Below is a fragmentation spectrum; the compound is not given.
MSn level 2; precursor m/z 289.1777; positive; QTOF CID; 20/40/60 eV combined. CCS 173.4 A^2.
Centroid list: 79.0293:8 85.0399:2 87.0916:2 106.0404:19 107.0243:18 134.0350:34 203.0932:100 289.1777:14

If [M+H]+ is correct, the neutral compound is 289.1777 - 1.0073 = 288.1704 Da.
With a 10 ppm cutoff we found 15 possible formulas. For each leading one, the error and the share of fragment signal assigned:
C14H20N6O +2.0 ppm, 100%
C14H28N2S2 +3.6 ppm, 56%
C9H20F4N6 +6.5 ppm, 74%
C13H24N2O5 +6.6 ppm, 57%
C18H24O3 -7.4 ppm, 29%
Of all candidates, C14H20N6O explains the product ions best (+2.0 ppm, RDBE 8).
Fragments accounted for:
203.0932 C10H11N4O+, loss of C4H10N2
79.0293 C4H3N2+, loss of C10H18N4O
Give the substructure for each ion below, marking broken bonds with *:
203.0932 *C(=O)Nc1ccc2nnc(C(C)C)n2c1
The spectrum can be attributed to 3-amino-N-[3-(propan-2-yl)-[1,2,4]triazolo[4,3-a]pyridin-6-yl]pyrrolidine-1-carboxamide, C14H20N6O, CC(C)c1nnc2ccc(NC(=O)N3CCC(N)C3)cn12.
Isomeric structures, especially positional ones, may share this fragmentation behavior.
